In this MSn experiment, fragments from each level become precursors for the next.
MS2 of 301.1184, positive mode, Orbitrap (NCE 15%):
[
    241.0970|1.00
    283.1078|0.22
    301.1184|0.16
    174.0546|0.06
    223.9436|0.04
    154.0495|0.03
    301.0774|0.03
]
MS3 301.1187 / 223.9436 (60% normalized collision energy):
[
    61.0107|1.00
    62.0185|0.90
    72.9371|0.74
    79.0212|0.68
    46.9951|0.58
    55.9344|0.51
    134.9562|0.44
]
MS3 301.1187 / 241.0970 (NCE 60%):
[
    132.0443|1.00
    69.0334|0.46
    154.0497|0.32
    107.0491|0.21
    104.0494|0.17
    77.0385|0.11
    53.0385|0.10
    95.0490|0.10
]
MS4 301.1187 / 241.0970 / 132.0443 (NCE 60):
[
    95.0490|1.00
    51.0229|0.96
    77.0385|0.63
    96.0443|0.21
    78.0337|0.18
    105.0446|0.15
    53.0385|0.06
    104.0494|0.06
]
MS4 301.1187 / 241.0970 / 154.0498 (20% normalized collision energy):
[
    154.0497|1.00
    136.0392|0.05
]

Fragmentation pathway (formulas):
C16H17N2O4+, minus C2H4O2 gives C14H13N2O2+, minus C6H7NO gives C8H6NO+
{"adduct": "[M+H]+", "formula": "C16H16N2O4", "smiles": "O=C(O)CCc1ccc(NC(=O)c2cc(C3CC3)on2)cc1"}
